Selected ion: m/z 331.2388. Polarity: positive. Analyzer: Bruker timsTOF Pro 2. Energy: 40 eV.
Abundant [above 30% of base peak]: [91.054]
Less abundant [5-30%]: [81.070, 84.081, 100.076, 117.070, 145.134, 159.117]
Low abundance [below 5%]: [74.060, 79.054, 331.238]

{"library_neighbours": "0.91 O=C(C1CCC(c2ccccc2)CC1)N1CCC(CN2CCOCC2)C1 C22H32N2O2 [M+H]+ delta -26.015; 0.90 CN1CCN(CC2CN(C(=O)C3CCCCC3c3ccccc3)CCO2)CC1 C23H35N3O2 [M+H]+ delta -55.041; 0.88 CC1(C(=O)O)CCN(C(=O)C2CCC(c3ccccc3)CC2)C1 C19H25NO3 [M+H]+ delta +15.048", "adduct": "[M+H]+", "formula": "C20H30N2O2", "fragments": "159.117 C12H15+, 145.134 C7H17N2O+, 117.070 C9H9+, 91.054 C7H7+, 81.070 C6H9+", "smiles": "CN(C)CC1CN(C(=O)C2CCC(c3ccccc3)CC2)CCO1"}
